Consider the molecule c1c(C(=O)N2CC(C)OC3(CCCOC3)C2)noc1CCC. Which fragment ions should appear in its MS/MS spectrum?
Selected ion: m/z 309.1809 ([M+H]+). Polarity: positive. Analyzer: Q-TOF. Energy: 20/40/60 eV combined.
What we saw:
1) 69.0704: 2 C5H9+
2) 77.0391: 3 C6H5+
3) 79.0548: 8 C6H7+
4) 97.0653: 100 C6H9O+
5) 138.0553: 26 C7H8NO2+
6) 195.1134: 28 C10H15N2O2+
7) 209.1292: 3 C11H17N2O2+
8) 213.1241: 5 C10H17N2O3+
9) 225.1240: 7 C11H17N2O3+
10) 309.1816: 16 C16H25N2O4+
Collision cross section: 171.9
